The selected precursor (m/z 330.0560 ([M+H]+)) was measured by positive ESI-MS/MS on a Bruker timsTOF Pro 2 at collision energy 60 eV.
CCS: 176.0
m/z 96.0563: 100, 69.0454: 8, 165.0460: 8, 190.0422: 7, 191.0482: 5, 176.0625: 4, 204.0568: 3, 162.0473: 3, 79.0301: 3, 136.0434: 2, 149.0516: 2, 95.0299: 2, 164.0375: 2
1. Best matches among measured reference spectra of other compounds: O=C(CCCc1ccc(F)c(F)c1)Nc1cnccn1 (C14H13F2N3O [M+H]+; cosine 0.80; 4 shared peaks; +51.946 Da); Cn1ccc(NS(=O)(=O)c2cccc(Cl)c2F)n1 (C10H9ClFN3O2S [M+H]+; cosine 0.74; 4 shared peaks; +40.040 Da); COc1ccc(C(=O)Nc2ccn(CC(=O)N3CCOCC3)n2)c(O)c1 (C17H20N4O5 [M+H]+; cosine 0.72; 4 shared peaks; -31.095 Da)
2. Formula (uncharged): C12H12FN3O5S
3. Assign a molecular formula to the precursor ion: C12H13FN3O5S+
4. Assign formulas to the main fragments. 69.0454 C3H5N2+
5. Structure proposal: Cn1ccc(NS(=O)(=O)c2ccc(OCC(=O)O)c(F)c2)n1
